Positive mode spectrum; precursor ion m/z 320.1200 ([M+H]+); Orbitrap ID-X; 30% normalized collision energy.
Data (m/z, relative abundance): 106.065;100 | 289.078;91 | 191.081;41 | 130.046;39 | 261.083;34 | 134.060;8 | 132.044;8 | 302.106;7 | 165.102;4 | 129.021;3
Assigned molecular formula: C16H15F2N3O2. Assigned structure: CNC(=O)Cc1ccc(NC(=O)Nc2c(F)cccc2F)cc1.
